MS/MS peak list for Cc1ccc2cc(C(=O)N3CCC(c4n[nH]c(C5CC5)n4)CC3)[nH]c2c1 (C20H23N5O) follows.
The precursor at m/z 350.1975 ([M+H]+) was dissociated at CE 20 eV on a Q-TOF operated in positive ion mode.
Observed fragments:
m/z (Th)	Height	Annotation
158.0608	20.5	C10H8NO+
193.1455	94.9	C10H17N4+
219.1247	100.0	C11H15N4O+
350.1980	41.9	C20H24N5O+
